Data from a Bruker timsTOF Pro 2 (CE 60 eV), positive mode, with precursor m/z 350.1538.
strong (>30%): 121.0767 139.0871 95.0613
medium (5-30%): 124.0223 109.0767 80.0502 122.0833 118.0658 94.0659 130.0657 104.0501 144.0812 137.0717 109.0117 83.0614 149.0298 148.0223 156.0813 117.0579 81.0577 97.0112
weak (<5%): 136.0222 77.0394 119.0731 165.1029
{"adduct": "[M+H]+", "formula": "C17H23N3O3S", "groups": "aniline nitrogen, benzene ring, morpholine, pyrazole", "smiles": "CCS(=O)(=O)c1ccccc1N1CCOC(Cn2cc(C)cn2)C1", "name": "4-[2-(ethanesulfonyl)phenyl]-2-[(4-methyl-1H-pyrazol-1-yl)methyl]morpholine"}
